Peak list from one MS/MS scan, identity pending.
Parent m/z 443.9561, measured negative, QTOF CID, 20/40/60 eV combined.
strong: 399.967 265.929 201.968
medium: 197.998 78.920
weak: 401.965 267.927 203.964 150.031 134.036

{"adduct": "[M-H]-", "precursor_ion": "C16H12BrFNO6S-", "fragments": "399.967 C15H12BrFNO4S-, 265.929 C7H6BrFNO2S-, 201.968 C7H6BrFN-, 78.920 Br-", "neutral_losses": "CO2 (carbon dioxide) to 399.967", "diagnostic_ions": "78.920 = bromide", "formula": "C16H13BrFNO6S", "groups": "carboxylic acid; aniline nitrogen; sulfonamide; benzene ring; aryl fluoride; aryl bromide", "smiles": "CN(c1ccc(Br)cc1F)S(=O)(=O)c1cc2c(c(C(=O)O)c1)OCCO2", "name": "7-[(4-bromo-2-fluorophenyl)(methyl)sulfamoyl]-2,3-dihydro-1,4-benzodioxine-5-carboxylic acid"}
